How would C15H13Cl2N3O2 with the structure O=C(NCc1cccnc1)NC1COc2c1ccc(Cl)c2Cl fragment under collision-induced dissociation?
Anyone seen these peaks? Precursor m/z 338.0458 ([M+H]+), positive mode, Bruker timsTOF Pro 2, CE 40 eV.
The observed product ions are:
92.0496 5
93.0574 11
109.0763 4
135.0555 100
152.0823 5
158.9770 8
186.9713 4
